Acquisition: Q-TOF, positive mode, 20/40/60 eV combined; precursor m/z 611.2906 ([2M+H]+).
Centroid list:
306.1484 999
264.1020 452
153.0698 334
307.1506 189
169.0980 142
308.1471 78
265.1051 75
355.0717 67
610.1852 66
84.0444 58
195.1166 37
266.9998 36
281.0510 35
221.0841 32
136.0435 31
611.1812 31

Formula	C12H23N3O4S
Fragments	306.1484 C12H24N3O4S+, 169.0980 C8H13N2O2+, 136.0435 C4H10NO2S+, 84.0444 C4H6NO+
Smiles	CC(C)N(CCCNC(=O)C1CCC(=O)N1)S(C)(=O)=O
